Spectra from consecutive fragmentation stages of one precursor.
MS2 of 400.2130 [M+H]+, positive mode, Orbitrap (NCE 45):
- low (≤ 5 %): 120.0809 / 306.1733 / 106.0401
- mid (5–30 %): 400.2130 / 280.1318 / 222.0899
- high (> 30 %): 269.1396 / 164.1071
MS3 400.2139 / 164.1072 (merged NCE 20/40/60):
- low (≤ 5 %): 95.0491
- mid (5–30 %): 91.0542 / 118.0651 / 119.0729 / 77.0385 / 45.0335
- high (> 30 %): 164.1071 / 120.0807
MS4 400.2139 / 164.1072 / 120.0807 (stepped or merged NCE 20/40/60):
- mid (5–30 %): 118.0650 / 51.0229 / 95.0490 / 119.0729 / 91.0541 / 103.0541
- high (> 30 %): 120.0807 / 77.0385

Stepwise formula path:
C24H26N5O+, minus C14H12N4 gives C10H14NO+, minus C2H4O gives C8H10N+
{"formula": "C24H25N5O", "smiles": "Cc1cc(C)cc(Nc2c(-c3ccc(N4CCOCC4)cc3)nc3cnccn23)c1", "name": "N-(3,5-DIMETHYLPHENYL)-2-[4-(MORPHOLIN-4-YL)PHENYL]IMIDAZO[1,2-A]PYRAZIN-3-AMINE"}
